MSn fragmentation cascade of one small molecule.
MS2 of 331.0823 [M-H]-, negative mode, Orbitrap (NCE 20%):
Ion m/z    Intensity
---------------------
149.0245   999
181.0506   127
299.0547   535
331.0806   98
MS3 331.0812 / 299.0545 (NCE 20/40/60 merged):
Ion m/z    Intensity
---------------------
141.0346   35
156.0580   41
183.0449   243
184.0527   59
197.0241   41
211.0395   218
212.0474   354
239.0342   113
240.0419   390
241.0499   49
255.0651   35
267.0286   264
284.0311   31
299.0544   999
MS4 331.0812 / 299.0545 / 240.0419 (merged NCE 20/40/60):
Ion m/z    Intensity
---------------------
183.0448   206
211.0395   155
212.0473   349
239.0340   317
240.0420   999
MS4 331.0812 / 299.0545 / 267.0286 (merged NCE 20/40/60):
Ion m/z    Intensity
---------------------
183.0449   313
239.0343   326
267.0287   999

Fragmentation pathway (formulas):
C17H15O7-, minus CH4O gives C16H11O6-, minus C2H3O2 gives C14H8O4-
C17H15O7-, minus CH4O gives C16H11O6-, minus CH4O gives C15H7O5-
formula: C17H16O7
class: Benzophenones
np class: Polyketides / Aromatic polyketides / Benzophenones
smiles: COC(=O)c1cc(O)cc(OC)c1C(=O)c1c(O)cc(C)cc1O
name: Sulochrin
reported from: Aspergillus terreus, Penicillium glabrum, Penicillium implicatum, Aspergillus wentii
